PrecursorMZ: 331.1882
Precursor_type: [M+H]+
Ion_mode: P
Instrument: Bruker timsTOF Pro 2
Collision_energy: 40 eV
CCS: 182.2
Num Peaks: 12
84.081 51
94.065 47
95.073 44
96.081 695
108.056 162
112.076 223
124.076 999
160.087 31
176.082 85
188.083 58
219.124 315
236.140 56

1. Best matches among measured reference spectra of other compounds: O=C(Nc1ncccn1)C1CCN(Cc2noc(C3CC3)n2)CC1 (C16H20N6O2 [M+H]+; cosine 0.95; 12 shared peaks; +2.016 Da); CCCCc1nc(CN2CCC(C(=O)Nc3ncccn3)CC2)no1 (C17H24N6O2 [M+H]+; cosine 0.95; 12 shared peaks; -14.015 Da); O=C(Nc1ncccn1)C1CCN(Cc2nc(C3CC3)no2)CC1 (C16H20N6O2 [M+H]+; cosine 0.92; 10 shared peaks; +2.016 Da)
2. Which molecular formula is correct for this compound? C16H22N6O2
3. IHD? 9
4. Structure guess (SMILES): CCCc1nc(CN2CCC(C(=O)Nc3ncccn3)CC2)no1
